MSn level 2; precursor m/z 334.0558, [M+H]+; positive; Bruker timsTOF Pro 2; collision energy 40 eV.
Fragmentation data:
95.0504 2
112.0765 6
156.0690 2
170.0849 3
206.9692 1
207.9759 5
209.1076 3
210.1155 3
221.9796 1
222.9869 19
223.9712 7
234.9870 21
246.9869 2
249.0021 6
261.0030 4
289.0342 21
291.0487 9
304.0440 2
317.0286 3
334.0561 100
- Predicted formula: C15H16BrN3O
- Give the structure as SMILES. NC(=O)C1CCCN(c2ccnc3cc(Br)ccc23)C1
